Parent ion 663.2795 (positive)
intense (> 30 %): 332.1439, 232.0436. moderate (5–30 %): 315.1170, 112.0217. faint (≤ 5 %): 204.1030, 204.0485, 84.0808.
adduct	[2M+H]+
formula	C17H21N3O2S
smiles	Cc1nc(COc2cccc(C(=O)N3CCCC(N)C3)c2)cs1
name	(3R)-1-{3-[(2-methyl-1,3-thiazol-4-yl)methoxy]benzoyl}piperidin-3-amine
instrument	Bruker timsTOF Pro 2
collision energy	20/40/60 eV combined
ccs	252.7
